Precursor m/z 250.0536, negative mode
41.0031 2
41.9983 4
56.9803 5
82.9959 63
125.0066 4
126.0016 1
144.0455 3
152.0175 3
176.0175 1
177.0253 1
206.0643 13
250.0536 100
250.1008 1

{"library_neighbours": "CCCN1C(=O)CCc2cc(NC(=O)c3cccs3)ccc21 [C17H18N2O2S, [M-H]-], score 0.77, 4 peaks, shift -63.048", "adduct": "[M-H]-", "formula": "C12H13NO3S", "precursor_ion": "C12H12NO3S-", "diagnostic_ions": "41.9983 = cyanate", "smiles": "O=C(O)C1CC2CCC1N2C(=O)c1ccsc1", "instrument": "Orbitrap ID-X, MSn scans merged into one pseudo-MS2", "collision_energy": "NCE 20/40/45/60 merged"}
